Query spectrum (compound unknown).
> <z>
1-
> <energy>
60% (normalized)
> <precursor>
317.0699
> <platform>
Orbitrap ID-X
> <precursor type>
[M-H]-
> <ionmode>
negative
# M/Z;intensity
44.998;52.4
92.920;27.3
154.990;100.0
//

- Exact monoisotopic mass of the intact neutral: 318.0771
- formula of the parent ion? C16H14ClN2O3-
- Based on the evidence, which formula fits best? C16H15ClN2O3
- What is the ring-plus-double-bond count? 10
- Substructures: amide; benzene ring; pyridine; aryl chloride
- Structure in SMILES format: Cc1ccncc1NC(=O)Cc1cc(Cl)c2c(c1)OCCO2
